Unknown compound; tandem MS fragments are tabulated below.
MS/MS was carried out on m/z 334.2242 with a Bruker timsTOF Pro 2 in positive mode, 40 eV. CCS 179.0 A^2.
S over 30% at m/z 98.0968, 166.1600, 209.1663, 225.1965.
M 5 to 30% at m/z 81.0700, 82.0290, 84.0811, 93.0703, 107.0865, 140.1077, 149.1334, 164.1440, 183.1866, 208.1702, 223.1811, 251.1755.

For [M+H]+ the neutral molecule weighs 334.2242 - 1.0073 = 333.2169.
formula_candidates=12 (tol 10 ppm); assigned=C17H27N5O2; error=+1.3 ppm; rdbe=7
My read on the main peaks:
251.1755 C14H23N2O2+, loss of C3H5N3
225.1965 C13H25N2O+, loss of C4H3N3O
209.1663 C12H21N2O+, loss of C5H7N3O
166.1600 C11H20N+, loss of C6H8N4O2
98.0968 C6H12N+, loss of C11H16N4O2
Structural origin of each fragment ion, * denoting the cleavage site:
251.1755 *C(=O)N1CCC(C2CCCCCN2C(C)=O)CC1
225.1965 *N1CCC(C2CCCCCN2C(C)=O)CC1
98.0968 *C1CCCCCN1*
Note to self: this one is CC(=O)N1CCCCCC1C1CCN(C(=O)c2cnnn2C)CC1, C17H27N5O2.
